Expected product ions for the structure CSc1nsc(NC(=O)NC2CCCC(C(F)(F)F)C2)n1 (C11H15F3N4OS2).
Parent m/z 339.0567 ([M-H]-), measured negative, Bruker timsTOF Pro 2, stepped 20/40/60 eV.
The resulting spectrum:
mz,intensity,formula
66.010,11,
97.982,82,C2N3S-
145.985,100,C3H4N3S2-
339.056,74,C11H14F3N4OS2-
Collision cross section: 184.3
